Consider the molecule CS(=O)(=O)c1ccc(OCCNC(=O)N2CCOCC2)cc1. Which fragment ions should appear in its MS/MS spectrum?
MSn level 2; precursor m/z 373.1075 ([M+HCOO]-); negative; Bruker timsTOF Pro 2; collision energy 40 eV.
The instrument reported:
[108.023, 0.088]; [155.988, 0.083]; [171.012, 1.000]
